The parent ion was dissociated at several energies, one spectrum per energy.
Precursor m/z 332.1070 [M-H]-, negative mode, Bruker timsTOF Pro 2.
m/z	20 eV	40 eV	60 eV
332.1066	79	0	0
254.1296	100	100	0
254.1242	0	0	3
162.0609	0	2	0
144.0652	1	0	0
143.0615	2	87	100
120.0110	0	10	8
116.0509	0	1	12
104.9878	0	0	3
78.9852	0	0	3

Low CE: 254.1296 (C15H16N3O-) most intense. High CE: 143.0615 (C9H7N2-) most intense.
Fragmentation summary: 254.1296 C15H16N3O-; 143.0615 C9H7N2-; 120.0110 C3H6NO2S-. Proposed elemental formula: C16H19N3O3S. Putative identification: 1-methanesulfonyl-N-(quinolin-3-yl)piperidine-3-carboxamide. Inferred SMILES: N1(S(C)(=O)=O)CCCC(C(=O)Nc2cnc3ccccc3c2)C1.
